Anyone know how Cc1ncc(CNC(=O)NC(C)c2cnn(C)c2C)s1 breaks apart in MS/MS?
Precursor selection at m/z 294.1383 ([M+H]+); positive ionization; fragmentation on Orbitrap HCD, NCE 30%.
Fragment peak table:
strong (>30%): 123.0915
medium (5-30%): 155.0273 97.0759 166.0975
weak (<5%): 172.0540 294.1389 44.0494
